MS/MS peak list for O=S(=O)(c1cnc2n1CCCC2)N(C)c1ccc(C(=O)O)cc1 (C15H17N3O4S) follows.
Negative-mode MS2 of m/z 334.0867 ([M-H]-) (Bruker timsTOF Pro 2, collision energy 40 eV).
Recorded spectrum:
> 104.051 2
> 105.059 17
> 106.066 21
> 119.061 4
> 120.045 6
> 120.069 9
> 121.077 100
> 149.048 6
> 150.056 6
> 169.044 12
> 184.031 4
> 185.039 90
> 201.034 3
> 226.134 2
> 290.097 7
Collision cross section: 174.7
